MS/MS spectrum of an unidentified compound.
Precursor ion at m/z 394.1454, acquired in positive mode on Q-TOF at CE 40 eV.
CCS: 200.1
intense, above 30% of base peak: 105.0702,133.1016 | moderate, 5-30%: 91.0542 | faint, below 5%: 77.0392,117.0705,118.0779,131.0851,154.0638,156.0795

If [M+Na]+ is correct, the neutral compound is 394.1454 - 22.9892 = 371.1562 Da.
Formula: C21H25NO3S, +1.8 ppm, RDBE 10 (one of 71 candidates at 10 ppm).
Assigned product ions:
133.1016 C10H13+, loss of C11H12NNaO3S
131.0851 C10H11+, loss of C11H14NNaO3S
118.0779 C9H10+, loss of C12H15NNaO3S
105.0702 C8H9+, loss of C13H16NNaO3S
91.0542 C7H7+, loss of C14H18NNaO3S; benzyl/tropylium
Substructure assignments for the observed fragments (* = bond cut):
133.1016 *Cc1ccc(C(C)C)cc1
131.0851 *Cc1ccc(C(C)C)cc1
118.0779 *c1ccc(C(C)C)cc1
On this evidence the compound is 2-{[4-(propan-2-yl)phenyl]methanesulfonyl}-1-(1,2,3,4-tetrahydroisoquinolin-2-yl)ethan-1-one (C21H25NO3S), SMILES c1cc(C(C)C)ccc1CS(=O)(=O)CC(=O)N1CCc2ccccc2C1.
